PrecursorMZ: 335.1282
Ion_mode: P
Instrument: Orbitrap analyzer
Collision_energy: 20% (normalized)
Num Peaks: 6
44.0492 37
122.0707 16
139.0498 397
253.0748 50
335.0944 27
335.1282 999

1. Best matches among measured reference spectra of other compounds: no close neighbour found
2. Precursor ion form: [M+H]+
3. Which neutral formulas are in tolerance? C14H18N6O2S (-0.8 ppm), C15H24Cl2N2O2 (-1.7 ppm), C11H25ClFN2O4P (-4.6 ppm); 35 CHNOPSFCl formulas within 5 ppm
4. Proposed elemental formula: C14H18N6O2S
5. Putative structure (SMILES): c1(N2CC3CN(S(=O)(=O)c4cnn(C)c4)CC3C2)cnccn1
